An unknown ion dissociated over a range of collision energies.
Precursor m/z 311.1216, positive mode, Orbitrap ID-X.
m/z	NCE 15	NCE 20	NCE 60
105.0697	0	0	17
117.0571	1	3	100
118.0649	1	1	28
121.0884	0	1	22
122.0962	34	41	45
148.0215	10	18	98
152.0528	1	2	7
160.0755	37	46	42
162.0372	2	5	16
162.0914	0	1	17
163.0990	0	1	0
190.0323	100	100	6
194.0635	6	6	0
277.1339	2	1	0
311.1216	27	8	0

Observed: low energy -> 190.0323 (C10H8NOS+) base peak; high energy -> 117.0571 (C8H7N+) base peak.
- Adduct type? [M+H]+
- What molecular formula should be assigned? C18H18N2OS
- Give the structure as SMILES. c12ccccc1c(SCC(=O)Nc1cc(C)cc(C)c1)c[nH]2
- Any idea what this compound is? N-(3,5-dimethylphenyl)-2-(1H-indol-3-ylsulfanyl)acetamide
